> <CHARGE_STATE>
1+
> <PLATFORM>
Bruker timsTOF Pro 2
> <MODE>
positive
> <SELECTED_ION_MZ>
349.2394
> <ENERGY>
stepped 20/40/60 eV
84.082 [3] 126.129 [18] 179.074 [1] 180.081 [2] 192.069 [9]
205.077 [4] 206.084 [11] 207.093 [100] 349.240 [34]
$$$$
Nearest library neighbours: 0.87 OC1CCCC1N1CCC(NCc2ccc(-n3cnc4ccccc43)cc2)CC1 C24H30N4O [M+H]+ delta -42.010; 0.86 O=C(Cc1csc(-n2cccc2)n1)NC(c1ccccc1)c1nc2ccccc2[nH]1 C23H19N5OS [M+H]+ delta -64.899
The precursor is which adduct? [M+H]+
Molecular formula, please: C22H28N4
Do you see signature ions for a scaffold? 84.082 = tetrahydropyridinium (piperidine type)
Connectivity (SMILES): CC(C)N1CCC(NCc2ccc(-n3cnc4ccccc43)cc2)CC1
